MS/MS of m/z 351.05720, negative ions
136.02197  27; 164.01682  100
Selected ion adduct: [M+Cl]-. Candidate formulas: C16H16N2O3S (-1.2 ppm), C10H17N6O2PS (+2.1 ppm), C9H10F6N6 (+2.2 ppm), C10H19Cl2FN4O2 (+2.8 ppm), C11H19F3N2OS2 (-4.1 ppm); 35 CHNOPSFCl formulas within 5 ppm. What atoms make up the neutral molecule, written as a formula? C16H16N2O3S. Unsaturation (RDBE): 10. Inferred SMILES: COC(=O)c1c(NC(=O)Nc2ccccc2)sc2c1CCC2. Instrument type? Orbitrap ID-X. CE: 60% (normalized).
